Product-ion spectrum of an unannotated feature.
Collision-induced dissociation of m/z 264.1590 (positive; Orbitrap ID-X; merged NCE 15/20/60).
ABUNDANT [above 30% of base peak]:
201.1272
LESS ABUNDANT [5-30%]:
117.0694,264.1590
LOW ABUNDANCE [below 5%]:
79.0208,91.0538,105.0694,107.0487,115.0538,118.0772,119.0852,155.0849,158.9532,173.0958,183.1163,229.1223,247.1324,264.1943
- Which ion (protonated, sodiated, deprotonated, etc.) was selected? [M+NH4]+
- What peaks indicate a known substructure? 91.0538 = benzyl/tropylium
- What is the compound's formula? C15H18O3
- Present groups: carboxylic acid; ketone; benzene ring
- Elucidated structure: CC(C(=O)O)c1ccc(CC2CCCC2=O)cc1
- Best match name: Loxoprofen
